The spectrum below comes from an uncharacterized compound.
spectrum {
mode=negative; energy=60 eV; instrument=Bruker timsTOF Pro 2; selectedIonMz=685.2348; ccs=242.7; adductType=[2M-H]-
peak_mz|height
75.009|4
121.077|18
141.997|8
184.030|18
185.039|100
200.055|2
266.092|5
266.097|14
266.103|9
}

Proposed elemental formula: C14H21N3O5S
Output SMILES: c1(S(=O)(=O)N2CCCC2(COC)C(=O)O)ccc(N(C)C)nc1
